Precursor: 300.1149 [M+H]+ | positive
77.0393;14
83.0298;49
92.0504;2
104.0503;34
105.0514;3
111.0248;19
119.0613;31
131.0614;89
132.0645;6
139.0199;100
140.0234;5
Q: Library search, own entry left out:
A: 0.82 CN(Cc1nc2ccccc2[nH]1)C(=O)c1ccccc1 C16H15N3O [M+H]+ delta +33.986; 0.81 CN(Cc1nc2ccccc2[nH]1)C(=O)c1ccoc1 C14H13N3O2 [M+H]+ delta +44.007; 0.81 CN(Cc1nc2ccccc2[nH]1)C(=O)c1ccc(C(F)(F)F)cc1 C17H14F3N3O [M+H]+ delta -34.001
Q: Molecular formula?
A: C16H14FN3O2
Q: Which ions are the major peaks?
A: 139.0199 C7H4FO2+; 111.0248 C6H4FO+; 83.0298 C5H4F+
Q: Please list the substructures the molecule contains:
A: amide, phenol, benzene ring, imidazole, aryl fluoride
Q: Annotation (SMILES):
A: c1c(O)ccc(C(=O)N(C)Cc2nc3ccccc3[nH]2)c1F
Q: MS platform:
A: Bruker timsTOF Pro 2
Q: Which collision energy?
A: 60 eV
Q: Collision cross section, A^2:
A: 170.5
